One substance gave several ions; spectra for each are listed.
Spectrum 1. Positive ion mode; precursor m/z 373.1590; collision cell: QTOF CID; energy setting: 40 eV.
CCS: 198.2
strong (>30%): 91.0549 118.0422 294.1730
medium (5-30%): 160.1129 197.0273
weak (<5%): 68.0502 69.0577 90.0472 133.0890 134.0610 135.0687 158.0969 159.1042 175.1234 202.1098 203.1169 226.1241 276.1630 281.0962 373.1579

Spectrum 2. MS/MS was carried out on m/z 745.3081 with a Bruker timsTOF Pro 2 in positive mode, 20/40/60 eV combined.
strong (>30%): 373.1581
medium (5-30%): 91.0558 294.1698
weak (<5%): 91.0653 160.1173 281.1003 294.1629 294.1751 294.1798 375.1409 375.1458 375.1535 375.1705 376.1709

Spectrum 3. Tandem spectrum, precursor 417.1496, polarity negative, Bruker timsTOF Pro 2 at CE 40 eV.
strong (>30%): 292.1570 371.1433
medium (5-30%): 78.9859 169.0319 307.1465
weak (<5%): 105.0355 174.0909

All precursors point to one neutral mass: 372.1517 from 373.1590 as [M+H]+; 372.1504 from 745.3081 as [2M+H]+; 372.1514 from 417.1496 as [M+HCOO]-.
formula	C20H24N2O3S
fragments	from the [M+HCOO]- precursor, 371.1433 C20H23N2O3S-; 174.0909 C11H12NO-; 169.0319 C8H9O2S-; 105.0355 C7H5O-; 78.9859 CH3O2S-
smiles	CS(=O)(=O)Cc1ccc(C(=O)NC2CCN(Cc3ccccc3)C2)cc1
